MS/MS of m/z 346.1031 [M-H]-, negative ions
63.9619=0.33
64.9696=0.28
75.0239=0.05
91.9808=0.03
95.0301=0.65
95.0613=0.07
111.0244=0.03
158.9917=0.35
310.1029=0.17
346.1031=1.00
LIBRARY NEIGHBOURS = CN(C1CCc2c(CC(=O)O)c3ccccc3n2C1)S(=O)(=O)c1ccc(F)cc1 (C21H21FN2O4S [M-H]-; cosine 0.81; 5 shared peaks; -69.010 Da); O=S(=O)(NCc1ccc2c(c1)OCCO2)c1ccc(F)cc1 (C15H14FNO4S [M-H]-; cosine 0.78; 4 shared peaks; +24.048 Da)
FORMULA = C17H18FN3O2S
FRAGMENTS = 158.9917 C6H4FO2S-, 95.0301 C6H4F-, 91.9808 CH2NO2S-, 75.0239 C6H3-, 64.9696 HO2S-, 63.9619 O2S-
SMILES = CCCn1cnc2cc(CNS(=O)(=O)c3ccc(F)cc3)ccc21
NAME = 4-FLUORO-N-[(1-PROPYL-1H-1,3-BENZODIAZOL-5-YL)METHYL]BENZENE-1-SULFONAMIDE
INSTRUMENT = Orbitrap ID-X, MSn scans merged into one pseudo-MS2
COLLISION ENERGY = stepped or merged NCE 20/40/45/60
